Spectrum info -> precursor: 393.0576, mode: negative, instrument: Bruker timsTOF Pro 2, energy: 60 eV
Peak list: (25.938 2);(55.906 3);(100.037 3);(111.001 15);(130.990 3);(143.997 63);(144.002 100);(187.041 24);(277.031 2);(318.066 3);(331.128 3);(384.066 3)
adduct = [M-H]-
neutral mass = 394.0651
fragments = 144.002 C6H4ClFN-; 111.001 C6H4Cl-
formula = C19H17Cl2FN2O2
rdbe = 11
smiles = O=C(Nc1ccc(F)c(Cl)c1)C1CCN(C(=O)c2ccc(Cl)cc2)CC1
